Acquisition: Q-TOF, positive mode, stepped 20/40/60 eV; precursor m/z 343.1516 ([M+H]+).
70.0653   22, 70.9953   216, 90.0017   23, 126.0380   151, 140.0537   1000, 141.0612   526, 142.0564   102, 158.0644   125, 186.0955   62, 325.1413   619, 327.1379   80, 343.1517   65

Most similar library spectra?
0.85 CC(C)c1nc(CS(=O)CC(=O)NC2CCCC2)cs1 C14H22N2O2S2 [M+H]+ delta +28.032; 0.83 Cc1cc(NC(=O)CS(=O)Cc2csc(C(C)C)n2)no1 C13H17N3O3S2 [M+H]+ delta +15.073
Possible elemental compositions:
C8H19F5N6O3 (+1.3 ppm), C16H26N2O2S2 (+2.2 ppm), C15H22F4O4 (-3.2 ppm); 61 CHNOPSFCl formulas within 10 ppm
Predicted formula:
C16H26N2O2S2
Top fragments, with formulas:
325.1413 C16H25N2OS2+, 141.0612 C7H11NS+, 140.0537 C7H10NS+
What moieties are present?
amide; thiazole
Compound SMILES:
CC1CCC(NC(=O)CS(=O)Cc2csc(C(C)C)n2)CC1
